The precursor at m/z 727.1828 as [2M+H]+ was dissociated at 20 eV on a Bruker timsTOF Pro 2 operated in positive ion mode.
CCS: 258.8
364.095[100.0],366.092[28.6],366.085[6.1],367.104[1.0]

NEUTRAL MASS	363.0874
FORMULA	C18H18ClNO5
FRAGMENTS	364.095 C18H19ClNO5+
